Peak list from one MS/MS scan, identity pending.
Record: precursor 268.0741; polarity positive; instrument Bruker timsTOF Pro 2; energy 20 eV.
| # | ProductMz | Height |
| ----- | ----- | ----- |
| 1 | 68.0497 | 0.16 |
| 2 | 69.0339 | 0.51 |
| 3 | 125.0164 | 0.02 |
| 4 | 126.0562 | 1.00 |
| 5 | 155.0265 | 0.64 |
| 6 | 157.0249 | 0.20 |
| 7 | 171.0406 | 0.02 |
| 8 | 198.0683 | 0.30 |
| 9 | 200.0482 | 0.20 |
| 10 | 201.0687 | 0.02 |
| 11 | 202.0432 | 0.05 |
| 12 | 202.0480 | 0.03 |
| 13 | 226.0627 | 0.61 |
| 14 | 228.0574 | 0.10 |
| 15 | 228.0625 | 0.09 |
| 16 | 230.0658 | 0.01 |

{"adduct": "[M+H-NH3]+", "neutral_mass": "284.0928", "precursor_ion": "C13H15ClNO3+", "formula": "C13H17ClN2O3", "rdbe": "6", "groups": "amide, benzene ring, aryl chloride", "smiles": "Cc1cc(Cl)ccc1OCC(=O)NC(C)CC(N)=O", "name": "3-[2-(4-chloro-2-methylphenoxy)acetamido]butanamide"}
